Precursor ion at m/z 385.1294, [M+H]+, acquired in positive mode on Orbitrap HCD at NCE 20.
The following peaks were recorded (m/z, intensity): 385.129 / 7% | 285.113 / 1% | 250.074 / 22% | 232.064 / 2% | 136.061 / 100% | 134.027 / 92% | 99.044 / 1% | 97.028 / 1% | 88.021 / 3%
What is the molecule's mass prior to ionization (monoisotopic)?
384.1216
Candidate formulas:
C14H20N6O5S (+1.4 ppm), C15H16N10OS (-2.1 ppm), C11H18F6N4O4 (-2.9 ppm); 69 CHNOPSFCl formulas within 5 ppm
Molecular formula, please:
C14H20N6O5S
Natural-product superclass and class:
Carbohydrates; Nucleosides
What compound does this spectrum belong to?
S-adenosylhomocysteine
SMILES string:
C(SCCC(N)C(=O)O)C1OC(n2cnc3c(N)ncnc32)C(O)C1O
